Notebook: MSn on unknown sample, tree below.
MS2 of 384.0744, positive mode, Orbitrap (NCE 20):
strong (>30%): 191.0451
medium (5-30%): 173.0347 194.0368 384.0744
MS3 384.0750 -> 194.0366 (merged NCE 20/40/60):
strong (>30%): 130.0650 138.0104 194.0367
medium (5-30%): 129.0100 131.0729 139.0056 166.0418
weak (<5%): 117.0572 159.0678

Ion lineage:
C19H15ClN3O4+ -(C9H6N2O3)-> C10H9ClNO+
{"adduct": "[M+H]+", "formula": "C19H14ClN3O4", "smiles": "O=C(OC1CCN(c2ccccc2Cl)C1=O)c1n[nH]c(=O)c2ccccc12"}
